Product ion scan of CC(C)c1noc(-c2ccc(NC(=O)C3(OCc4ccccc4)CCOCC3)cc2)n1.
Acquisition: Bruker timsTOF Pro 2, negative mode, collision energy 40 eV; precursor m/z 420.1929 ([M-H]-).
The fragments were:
133.0403 28
159.0439 88 C10H7O2-
159.0925 37 C10H11N2-
186.0304 17 C9H4N3O2-
202.0984 100 C11H12N3O-
282.1248 87 C16H16N3O2-
312.1353 30 C17H18N3O3-
420.1919 21 C24H26N3O4-
